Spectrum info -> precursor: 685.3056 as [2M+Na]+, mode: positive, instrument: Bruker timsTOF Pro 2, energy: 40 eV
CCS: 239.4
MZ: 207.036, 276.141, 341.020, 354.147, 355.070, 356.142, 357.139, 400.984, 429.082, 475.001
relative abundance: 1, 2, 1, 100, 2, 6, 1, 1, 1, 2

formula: C14H25N3O4S
